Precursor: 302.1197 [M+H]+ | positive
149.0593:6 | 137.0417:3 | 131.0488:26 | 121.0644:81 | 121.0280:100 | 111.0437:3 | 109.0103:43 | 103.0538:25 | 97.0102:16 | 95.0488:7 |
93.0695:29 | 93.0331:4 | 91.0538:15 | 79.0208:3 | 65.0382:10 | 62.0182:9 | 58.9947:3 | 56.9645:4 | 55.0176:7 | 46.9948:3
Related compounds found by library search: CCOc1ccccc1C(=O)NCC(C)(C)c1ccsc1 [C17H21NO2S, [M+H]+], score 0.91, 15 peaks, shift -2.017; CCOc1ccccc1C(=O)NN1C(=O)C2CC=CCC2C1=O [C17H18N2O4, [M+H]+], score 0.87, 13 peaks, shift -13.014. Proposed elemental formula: C17H19NO2S. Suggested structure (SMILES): c1csc(C2(CNC(=O)c3ccccc3OCC)CC2)c1. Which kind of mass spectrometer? Orbitrap ID-X. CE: NCE 60.
